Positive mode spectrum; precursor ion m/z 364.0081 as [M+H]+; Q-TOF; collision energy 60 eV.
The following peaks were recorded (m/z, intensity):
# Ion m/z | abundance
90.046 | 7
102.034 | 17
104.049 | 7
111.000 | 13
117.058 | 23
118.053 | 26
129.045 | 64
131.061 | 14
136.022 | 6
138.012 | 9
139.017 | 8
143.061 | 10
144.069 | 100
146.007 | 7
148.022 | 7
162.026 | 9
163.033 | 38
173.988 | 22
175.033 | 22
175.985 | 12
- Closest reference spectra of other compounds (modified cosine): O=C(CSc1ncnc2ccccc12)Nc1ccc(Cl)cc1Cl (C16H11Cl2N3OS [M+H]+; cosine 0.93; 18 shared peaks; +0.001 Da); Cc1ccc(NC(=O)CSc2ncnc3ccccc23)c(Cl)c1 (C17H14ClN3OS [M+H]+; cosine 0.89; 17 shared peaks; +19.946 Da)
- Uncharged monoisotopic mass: 363.0000
- Formulas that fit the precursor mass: C12H3F6N5S (-1.4 ppm), C16H11Cl2N3OS (+2.3 ppm), C9H14ClNO10S (-5.2 ppm); 135 CHNOPSFCl formulas within 10 ppm
- What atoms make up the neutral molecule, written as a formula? C16H11Cl2N3OS
- Interpreted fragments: 175.033 C9H7N2S+, 163.033 C8H7N2S+, 129.045 C8H5N2+
- Molecular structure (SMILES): O=C(CSc1ncnc2ccccc12)Nc1c(Cl)cccc1Cl
